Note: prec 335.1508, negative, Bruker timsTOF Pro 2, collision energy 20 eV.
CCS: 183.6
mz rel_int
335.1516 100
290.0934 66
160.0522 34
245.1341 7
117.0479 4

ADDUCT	[M-H]-
FORMULA	C19H20N4O2
PRECURSOR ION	C19H19N4O2-
NEUTRAL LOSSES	C2H7N (dimethylamine or ethylamine) to 290.0934
RDBE	12
SMILES	CN(C)C(=O)C(Cc1ccccc1)NC(=O)c1cccc2cn[nH]c12
NAME	2-[(1H-indazol-7-yl)formamido]-N,N-dimethyl-3-phenylpropanamide
